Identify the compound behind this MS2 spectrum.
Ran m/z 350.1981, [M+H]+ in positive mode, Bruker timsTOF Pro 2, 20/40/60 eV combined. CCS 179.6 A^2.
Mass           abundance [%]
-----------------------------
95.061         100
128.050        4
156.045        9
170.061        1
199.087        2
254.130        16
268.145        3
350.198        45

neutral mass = 349.1903
precursor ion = C20H24N5O+
formula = C20H23N5O
smiles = Cn1cc(CN2CCCN(C(=O)c3cccc4cccnc34)CC2)cn1
